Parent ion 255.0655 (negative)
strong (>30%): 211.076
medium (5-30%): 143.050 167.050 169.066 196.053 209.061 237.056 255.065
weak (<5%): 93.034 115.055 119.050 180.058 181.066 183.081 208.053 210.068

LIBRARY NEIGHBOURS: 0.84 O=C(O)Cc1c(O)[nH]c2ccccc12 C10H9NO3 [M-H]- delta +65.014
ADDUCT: [M-H]-
NEUTRAL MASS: 256.0736
CANDIDATE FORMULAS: C15H12O4 (-3.1 ppm), C6H14FN4O4P (-3.5 ppm), C7H14ClFN4O3 (-4.2 ppm); 15 CHNOPSFCl formulas within 5 ppm
FORMULA: C15H12O4
FRAGMENTS: 237.056 C15H9O3-; 211.076 C14H11O2-; 209.061 C14H9O2-
NEUTRAL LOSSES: H2O (water) to 237.056, CO2 (carbon dioxide) to 211.076, CH2O2 (formic acid (or H2O + CO)) to 209.061
CLASS: Benzopyrans / 2-benzopyrans
NP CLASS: Shikimates and Phenylpropanoids; Coumarins; Isocoumarins
GROUPS: lactone, phenol, benzene ring
SMILES: O=C1OC(c2ccc(O)cc2)Cc2cccc(O)c21
NAME: Hydrangenol
MAIN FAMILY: Hydrangeaceae
INSTRUMENT: Orbitrap ID-X, MSn scans merged into one pseudo-MS2
COLLISION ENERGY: stepped or merged NCE 20/30/40/60
